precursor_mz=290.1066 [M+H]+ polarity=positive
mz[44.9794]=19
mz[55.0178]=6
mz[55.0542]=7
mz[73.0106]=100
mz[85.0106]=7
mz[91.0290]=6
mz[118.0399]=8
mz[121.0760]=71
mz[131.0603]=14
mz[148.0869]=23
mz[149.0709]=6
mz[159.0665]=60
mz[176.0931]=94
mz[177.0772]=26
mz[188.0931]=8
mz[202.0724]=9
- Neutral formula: C13H15N5OS
- Main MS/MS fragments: 202.0724 C9H8N5O+, 188.0931 C9H10N5+, 176.0931 C8H10N5+, 159.0665 C8H7N4+, 131.0603 C8H7N2+, 121.0760 C7H9N2+, 73.0106 C3H5S+, 44.9794 CHS+
- Predicted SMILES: Cc1nc(-c2ccnc(NC(=O)CC3CSC3)c2)n[nH]1
- MS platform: Orbitrap ID-X
- CE: 60% (normalized)
